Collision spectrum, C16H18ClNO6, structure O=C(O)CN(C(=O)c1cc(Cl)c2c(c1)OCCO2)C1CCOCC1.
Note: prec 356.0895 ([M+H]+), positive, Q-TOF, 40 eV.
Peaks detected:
112.980: 2%; 113.016: 3%; 140.975: 6%; 169.006: 11%; 197.001: 100%
Collision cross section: 180.0
